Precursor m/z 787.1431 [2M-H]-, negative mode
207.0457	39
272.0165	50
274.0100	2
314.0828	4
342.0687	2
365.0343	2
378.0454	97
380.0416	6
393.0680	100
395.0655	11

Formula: C18H19ClN2O4S
Instrument: Bruker timsTOF Pro 2
Collision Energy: 60 eV
Ccs: 266.7
